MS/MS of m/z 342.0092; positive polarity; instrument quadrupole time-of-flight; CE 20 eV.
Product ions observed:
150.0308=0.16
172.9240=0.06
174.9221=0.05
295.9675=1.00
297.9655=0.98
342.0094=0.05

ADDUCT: [M+H]+
NEUTRAL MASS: 341.0011
PRECURSOR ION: C12H13BrN3O4+
FRAGMENTS: 295.9675 C10H7BrN3O3+; 172.9240 C5H2BrO2+; 150.0308 C6H4N3O2+
NEUTRAL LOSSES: C2H6O (ethanol) to 295.9675
FORMULA: C12H12BrN3O4
RDBE: 8
GROUPS: ester; amide; furan; pyrazole; aryl bromide
SMILES: Brc1ccoc1C(=O)Nc1nn(C)cc1C(=O)OCC
